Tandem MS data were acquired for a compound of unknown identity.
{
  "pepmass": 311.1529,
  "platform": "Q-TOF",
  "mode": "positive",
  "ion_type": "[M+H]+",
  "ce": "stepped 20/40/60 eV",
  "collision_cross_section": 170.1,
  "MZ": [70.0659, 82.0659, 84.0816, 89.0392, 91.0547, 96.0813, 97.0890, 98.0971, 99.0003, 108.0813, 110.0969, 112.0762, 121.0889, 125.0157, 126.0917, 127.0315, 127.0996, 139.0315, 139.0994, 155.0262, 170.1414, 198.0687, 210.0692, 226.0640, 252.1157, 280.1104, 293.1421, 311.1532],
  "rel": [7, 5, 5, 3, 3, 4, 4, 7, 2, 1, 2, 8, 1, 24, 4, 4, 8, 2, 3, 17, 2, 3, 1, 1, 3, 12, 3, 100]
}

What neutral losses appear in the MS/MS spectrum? CH5N (methylamine) to 280.1104. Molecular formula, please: C16H23ClN2O2. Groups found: amide, secondary amine, benzene ring, piperidine, aryl chloride. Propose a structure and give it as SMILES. CNCC1CCCN(C(=O)COc2cccc(Cl)c2C)C1.
